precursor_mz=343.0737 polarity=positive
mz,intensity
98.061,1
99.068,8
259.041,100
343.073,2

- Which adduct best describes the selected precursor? [M+H]+
- Possible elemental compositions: C20H10F4O (-1.0 ppm), C14H16Cl2N4O2 (+4.1 ppm), C10H14N8O2S2 (-4.9 ppm), C20H13F3S (-7.5 ppm), C15H11ClN6O2 (+9.4 ppm); 114 CHNOPSFCl formulas within 10 ppm
- what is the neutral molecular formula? C14H16Cl2N4O2
- Canonical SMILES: Cc1noc(C2C(C)OCCN2Cc2ncc(Cl)cc2Cl)n1
- Which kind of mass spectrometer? Bruker timsTOF Pro 2
- CE: 20 eV
- CCS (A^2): 171.2
